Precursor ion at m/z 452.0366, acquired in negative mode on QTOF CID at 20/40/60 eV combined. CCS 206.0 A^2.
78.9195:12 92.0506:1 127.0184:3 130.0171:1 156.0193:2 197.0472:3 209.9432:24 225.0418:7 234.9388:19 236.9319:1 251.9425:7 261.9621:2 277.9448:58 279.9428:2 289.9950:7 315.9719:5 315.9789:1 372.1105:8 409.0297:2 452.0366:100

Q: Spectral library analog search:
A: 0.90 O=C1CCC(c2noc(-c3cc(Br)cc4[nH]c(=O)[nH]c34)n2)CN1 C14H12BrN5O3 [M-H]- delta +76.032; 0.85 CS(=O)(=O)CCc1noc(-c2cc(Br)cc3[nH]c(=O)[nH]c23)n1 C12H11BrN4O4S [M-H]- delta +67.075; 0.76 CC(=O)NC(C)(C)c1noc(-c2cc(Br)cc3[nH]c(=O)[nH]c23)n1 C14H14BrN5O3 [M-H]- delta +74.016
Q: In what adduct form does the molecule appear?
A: [M-H]-
Q: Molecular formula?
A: C20H16BrN5O3
Q: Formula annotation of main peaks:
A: 372.1105 C20H14N5O3-; 315.9719 C13H7BrN3O2-; 225.0418 C11H5N4O2-; 78.9195 Br-
Q: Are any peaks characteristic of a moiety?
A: 78.9195 = bromide
Q: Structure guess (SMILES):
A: O=C1CCC(c2noc(-c3cc(Br)cc4[nH]c(=O)[nH]c34)n2)CN1c1ccccc1
